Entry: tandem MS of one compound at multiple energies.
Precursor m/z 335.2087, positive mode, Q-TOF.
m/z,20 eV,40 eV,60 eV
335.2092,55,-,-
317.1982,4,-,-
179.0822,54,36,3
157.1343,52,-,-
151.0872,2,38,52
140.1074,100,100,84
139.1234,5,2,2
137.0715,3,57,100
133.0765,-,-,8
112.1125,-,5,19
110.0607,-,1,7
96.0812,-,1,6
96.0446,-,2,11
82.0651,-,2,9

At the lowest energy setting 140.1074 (C8H14NO+) is the base peak; at the highest, 137.0715 (C7H9N2O+) is.
1. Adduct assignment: [M+H]+
2. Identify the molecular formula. C17H26N4O3
3. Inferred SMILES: Cc1nc(C)c(CCC(=O)NCC(C)N2CCCCC2=O)c(=O)[nH]1
4. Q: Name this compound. 3-(2,4-dimethyl-6-oxo-1,6-dihydropyrimidin-5-yl)-N-[2-(2-oxopiperidin-1-yl)propyl]propanamide
